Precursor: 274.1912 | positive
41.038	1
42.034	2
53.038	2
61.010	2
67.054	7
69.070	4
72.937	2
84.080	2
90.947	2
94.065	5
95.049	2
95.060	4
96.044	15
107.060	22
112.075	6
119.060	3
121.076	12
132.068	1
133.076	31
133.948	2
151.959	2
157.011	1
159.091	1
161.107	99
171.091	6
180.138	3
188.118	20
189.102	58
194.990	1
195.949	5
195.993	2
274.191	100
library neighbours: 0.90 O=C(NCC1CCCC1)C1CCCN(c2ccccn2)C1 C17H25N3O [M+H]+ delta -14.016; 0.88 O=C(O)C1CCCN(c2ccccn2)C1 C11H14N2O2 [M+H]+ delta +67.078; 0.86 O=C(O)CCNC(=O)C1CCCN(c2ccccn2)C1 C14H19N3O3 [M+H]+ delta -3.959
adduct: [M+H]+
neutral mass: 273.1841
formula: C16H23N3O
precursor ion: C16H24N3O+
smiles: O=C(NC1CCCC1)C1CCCN(c2ccccn2)C1
instrument: Orbitrap ID-X
collision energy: NCE 20/45/60 merged
